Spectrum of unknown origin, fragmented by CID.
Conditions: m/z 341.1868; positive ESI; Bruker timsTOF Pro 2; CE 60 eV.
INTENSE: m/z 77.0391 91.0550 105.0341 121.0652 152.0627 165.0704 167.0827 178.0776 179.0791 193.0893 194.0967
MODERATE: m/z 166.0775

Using [M+H]+, the arithmetic 341.1868 - 1.0073 gives 340.1795 Da for M.
A 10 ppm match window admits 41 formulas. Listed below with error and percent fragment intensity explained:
C13H24N8OS +0.4 ppm, 78%
C20H24N2O3 +2.4 ppm, 95%
C14H25N6O2P +5.5 ppm, 83%
C13H21FN8O2 +7.0 ppm, 94%
C20H24N2O3 (+2.4 ppm, RDBE 10) gives the best fit to the product ions.
Taking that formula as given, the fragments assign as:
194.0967 C14H12N+, loss of C6H13NO3
193.0893 C14H11N+, loss of C6H14NO3
121.0652 C8H9O+, loss of C12H16N2O2
105.0341 C7H5O+, loss of C13H20N2O2
91.0550 C7H7+, loss of C13H18N2O3; benzyl/tropylium
Result: 2-methoxy-N-{3-[(morpholin-4-yl)methyl]phenyl}-2-phenylacetamide | C20H24N2O3 | COC(C(=O)Nc1cccc(CN2CCOCC2)c1)c1ccccc1
